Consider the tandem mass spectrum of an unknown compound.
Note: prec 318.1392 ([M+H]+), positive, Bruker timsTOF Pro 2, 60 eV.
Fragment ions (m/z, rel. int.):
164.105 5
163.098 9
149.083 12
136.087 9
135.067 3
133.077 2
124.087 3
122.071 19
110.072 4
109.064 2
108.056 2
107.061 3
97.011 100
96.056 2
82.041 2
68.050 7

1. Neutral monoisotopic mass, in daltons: 317.1310
2. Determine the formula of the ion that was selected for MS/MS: C15H20N5OS+
3. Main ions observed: 149.083 C7H9N4+; 122.071 C6H8N3+; 97.011 C5H5S+
4. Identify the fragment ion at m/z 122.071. C6H8N3+
5. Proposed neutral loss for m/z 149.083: C8H11NOS
6. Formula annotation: C15H19N5OS
7. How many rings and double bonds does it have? 9
8. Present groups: amide; tertiary amine; thiophene
9. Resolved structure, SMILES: O=C(CN1CCn2c(nnc2C2CC2)C1)NCc1cccs1
